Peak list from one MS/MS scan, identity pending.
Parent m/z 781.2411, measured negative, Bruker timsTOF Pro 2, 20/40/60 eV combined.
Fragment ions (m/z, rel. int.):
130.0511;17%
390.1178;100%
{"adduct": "[2M-H]-", "fragments": "130.0511 C5H8NO3-", "formula": "C17H20F3NO6", "smiles": "COc1cc(CCC(=O)N2CCOC(C(=O)O)C2)ccc1OCC(F)(F)F", "name": "4-{3-[3-methoxy-4-(2,2,2-trifluoroethoxy)phenyl]propanoyl}morpholine-2-carboxylic acid"}
